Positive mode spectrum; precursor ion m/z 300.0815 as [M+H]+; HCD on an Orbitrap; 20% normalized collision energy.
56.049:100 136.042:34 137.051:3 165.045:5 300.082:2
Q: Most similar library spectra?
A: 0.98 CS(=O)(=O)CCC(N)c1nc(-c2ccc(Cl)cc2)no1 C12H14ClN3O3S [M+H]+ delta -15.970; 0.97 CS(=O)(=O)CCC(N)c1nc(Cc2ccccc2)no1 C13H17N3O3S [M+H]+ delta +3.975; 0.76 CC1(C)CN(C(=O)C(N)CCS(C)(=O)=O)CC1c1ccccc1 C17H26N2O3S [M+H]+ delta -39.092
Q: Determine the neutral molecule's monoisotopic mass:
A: 299.0740
Q: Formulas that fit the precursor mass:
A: C12H14FN3O3S (+0.8 ppm), C12H11F6NO (-0.9 ppm), C14H18ClNO2S (-1.5 ppm), C13H7F2N7 (+3.8 ppm); 24 CHNOPSFCl formulas within 5 ppm
Q: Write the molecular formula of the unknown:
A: C12H14FN3O3S
Q: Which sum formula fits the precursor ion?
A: C12H15FN3O3S+
Q: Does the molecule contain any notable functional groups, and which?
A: sulfone; primary amine; benzene ring; aryl fluoride
Q: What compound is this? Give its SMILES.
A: CS(=O)(=O)CCC(N)c1nc(-c2ccccc2F)no1
